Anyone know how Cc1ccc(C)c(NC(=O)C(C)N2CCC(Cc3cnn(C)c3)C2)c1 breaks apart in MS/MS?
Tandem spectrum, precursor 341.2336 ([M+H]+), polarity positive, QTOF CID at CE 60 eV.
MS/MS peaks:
(93.0583) 0.07, (94.0661) 0.14, (95.0614) 1.00, (108.0815) 0.09, (120.0689) 0.05, (121.0765) 0.06, (133.0769) 0.15, (135.0925) 0.70, (149.1084) 0.09, (192.1504) 0.21
CCS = 183.4
